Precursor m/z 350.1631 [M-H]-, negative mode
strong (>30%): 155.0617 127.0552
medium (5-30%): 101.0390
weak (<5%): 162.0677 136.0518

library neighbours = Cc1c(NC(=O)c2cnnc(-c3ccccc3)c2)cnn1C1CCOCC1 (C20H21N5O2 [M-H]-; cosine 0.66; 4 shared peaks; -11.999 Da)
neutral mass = 351.1695
formula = C19H21N5O2
fragments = 155.0617 C10H7N2-; 136.0518 C6H6N3O-
rdbe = 12
smiles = COCCn1nc(C)c(NC(=O)c2cnnc(-c3ccccc3)c2)c1C
name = N-[1-(2-methoxyethyl)-3,5-dimethyl-1H-pyrazol-4-yl]-6-phenylpyridazine-4-carboxamide
instrument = Bruker timsTOF Pro 2
collision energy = 40 eV
ccs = 195.4
